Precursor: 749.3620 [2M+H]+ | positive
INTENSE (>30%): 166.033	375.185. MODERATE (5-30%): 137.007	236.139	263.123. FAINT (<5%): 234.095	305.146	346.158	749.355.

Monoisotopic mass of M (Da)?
374.1776
Empirical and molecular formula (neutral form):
C19H26N4O2S
Label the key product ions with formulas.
375.185 C19H27N4O2S+, 263.123 C14H19N2OS+, 166.033 C8H8NOS+
Molecule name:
2-[5-(propan-2-yl)-1,2,4-oxadiazol-3-yl]-1-{4H,5H,6H,7H-thieno[3,2-c]pyridine-2-carbonyl}azepane
Report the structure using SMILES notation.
CC(C)c1nc(C2CCCCCN2C(=O)c2cc3c(s2)CCNC3)no1
Instrument:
Bruker timsTOF Pro 2
CE:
20/40/60 eV combined
Collision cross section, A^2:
275.6
